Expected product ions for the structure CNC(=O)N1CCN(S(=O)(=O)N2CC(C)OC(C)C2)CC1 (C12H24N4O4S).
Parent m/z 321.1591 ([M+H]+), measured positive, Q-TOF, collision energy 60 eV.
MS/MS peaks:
m/z | Relative [%] | Annotation
68.050 | 11.0 | C4H6N+
77.040 | 6.4 | 
79.053 | 7.1 | 
82.053 | 6.8 | C4H6N2+
83.062 | 100.0 | C4H7N2+
85.076 | 90.0 | C4H9N2+
96.042 | 6.3 | 
98.097 | 65.0 | C6H12N+
111.030 | 5.7 | 
116.105 | 15.8 | 
128.990 | 63.7 | 
128.998 | 8.4 | 
130.984 | 15.2 | 
149.038 | 7.8 | 
149.045 | 11.6 | 
151.070 | 8.2 | 
156.984 | 85.0 | 
156.992 | 18.2 | 
158.976 | 20.3 | 
158.990 | 11.5 | 
Ion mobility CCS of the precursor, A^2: 170.5
